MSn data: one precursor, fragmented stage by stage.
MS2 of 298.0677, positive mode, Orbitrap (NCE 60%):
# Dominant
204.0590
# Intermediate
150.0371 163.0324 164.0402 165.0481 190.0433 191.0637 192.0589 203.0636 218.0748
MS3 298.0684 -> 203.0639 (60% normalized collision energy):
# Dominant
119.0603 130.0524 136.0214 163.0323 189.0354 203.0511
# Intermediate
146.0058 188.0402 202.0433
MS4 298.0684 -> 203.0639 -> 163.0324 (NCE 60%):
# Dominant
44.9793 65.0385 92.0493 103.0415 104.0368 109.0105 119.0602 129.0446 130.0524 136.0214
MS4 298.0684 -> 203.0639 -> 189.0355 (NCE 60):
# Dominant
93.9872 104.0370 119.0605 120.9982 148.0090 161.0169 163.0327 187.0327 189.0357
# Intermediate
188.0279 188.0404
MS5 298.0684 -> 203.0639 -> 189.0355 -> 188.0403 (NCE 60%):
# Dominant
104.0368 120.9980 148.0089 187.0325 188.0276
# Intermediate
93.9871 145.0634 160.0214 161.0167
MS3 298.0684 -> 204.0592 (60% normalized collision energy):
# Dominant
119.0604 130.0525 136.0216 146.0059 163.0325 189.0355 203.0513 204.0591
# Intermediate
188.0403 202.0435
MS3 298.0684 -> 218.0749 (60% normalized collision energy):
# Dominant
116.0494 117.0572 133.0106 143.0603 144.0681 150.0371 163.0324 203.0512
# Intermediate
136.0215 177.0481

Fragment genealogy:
C12H16N3O2S2+ -(CH5NO2S)-> C11H11N2S+ -(C3H4)-> C8H7N2S+
C12H16N3O2S2+ -(C2H6O2S)-> C10H10N3S+
C12H16N3O2S2+ -(CH4O2S)-> C11H12N3S+
{"adduct": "[M+H]+", "formula": "C12H15N3O2S2", "smiles": "Cc1nc(N2CC(S(C)(=O)=O)C2)c2c(C)csc2n1"}
